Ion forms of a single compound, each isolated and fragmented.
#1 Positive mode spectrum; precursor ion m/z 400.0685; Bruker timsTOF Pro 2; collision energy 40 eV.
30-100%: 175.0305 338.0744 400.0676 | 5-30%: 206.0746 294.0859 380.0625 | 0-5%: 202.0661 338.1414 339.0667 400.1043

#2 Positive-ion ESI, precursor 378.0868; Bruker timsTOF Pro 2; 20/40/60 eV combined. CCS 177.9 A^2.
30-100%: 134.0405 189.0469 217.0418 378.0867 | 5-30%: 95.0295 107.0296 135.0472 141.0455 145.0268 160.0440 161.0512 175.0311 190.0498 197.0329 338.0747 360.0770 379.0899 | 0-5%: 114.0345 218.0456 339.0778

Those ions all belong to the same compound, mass 377.0793 from 400.0685 as [M+Na]+; 377.0795 from 378.0868 as [M+H]+.
Predicted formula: C18H11F4N3O2
Give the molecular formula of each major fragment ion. from the [M+H]+ precursor, 360.0770 C18H10F4N3O+; 338.0747 C18H10F2N3O2+; 217.0418 C11H6FN2O2+; 161.0512 C9H6FN2+; 107.0296 C7H4F+
Structure, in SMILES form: c1cccc(C(F)(F)F)c1NC(=O)c1nn(-c2ccc(F)cc2)ccc1=O
